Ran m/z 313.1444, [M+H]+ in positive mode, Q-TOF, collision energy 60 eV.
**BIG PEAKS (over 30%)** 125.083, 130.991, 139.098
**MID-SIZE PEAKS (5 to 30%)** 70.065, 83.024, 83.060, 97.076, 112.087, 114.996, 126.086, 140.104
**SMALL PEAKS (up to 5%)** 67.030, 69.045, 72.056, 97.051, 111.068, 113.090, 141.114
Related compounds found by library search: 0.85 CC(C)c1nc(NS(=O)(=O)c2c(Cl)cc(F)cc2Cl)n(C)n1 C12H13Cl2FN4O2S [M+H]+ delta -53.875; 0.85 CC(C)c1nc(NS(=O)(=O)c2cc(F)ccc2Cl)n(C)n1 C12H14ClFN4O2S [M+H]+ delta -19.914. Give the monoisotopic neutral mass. 312.1368. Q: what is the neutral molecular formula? C12H20N6O2S. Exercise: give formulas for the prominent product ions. 139.098 C6H11N4+; 130.991 C3H3N2O2S+; 125.083 C5H9N4+. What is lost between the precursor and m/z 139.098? C6H10N2O2S. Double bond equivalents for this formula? 6. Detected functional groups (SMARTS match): sulfonamide, pyrazole. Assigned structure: CC(C)n1cc(S(=O)(=O)Nc2nc(C(C)C)nn2C)cn1.
